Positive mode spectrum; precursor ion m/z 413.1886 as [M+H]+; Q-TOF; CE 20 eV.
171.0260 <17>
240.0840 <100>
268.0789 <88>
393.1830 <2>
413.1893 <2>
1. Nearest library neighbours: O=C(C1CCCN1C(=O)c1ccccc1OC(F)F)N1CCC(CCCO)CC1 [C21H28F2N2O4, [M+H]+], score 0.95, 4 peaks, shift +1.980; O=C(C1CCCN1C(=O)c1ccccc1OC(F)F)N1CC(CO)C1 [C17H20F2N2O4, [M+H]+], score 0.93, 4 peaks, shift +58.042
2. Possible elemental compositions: C20H26F2N2O5 (+0.8 ppm), C31H24O (-3.4 ppm), C15H26F6N2O4 (+4.0 ppm), C12H25FN8O7 (-4.1 ppm), C16H30FN2O7P (+9.4 ppm); 126 CHNOPSFCl formulas within 10 ppm
3. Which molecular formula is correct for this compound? C20H26F2N2O5
4. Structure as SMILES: COCC1(O)CCN(C(=O)C2CCCN2C(=O)c2ccccc2OC(F)F)CC1
